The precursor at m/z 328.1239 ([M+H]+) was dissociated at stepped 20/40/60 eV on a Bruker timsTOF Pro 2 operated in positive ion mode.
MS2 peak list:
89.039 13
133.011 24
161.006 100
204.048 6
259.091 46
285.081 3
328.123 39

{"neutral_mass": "327.1154", "fragments": "285.081 C14H13N4OS+; 259.091 C14H15N2OS+; 204.048 C11H10NOS+; 161.006 C9H5OS+; 133.011 C8H5S+", "formula": "C16H17N5OS", "groups": "amide, tertiary amine, benzene ring, piperazine, thiophene", "smiles": "O=C(c1cc2ccccc2s1)N1CCN(Cc2nc[nH]n2)CC1", "name": "1-(1-benzothiophene-2-carbonyl)-4-[(1H-1,2,4-triazol-3-yl)methyl]piperazine"}
